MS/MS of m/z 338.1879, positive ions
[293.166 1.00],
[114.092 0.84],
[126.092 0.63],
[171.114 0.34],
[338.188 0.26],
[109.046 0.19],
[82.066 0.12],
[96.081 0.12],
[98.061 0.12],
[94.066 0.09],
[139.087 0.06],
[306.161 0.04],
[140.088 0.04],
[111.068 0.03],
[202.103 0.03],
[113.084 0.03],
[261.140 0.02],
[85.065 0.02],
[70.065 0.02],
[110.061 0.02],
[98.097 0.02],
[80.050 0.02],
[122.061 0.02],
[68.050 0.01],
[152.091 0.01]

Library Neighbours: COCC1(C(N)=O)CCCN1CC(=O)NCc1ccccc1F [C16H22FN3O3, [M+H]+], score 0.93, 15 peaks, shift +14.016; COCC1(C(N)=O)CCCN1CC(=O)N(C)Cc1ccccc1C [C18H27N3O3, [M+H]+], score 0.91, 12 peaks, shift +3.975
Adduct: [M+H]+
Neutral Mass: 337.1802
Formula: C17H24FN3O3
Precursor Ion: C17H25FN3O3+
Neutral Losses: CH3NO (formamide (or NH3 + CO)) to 293.166
Name: 1-({[(2-fluorophenyl)methyl](methyl)carbamoyl}methyl)-2-(methoxymethyl)pyrrolidine-2-carboxamide
Smiles: COCC1(C(N)=O)CCCN1CC(=O)N(C)Cc1ccccc1F
Instrument: Bruker timsTOF Pro 2
Collision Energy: 20/40/60 eV combined
Ccs: 176.9
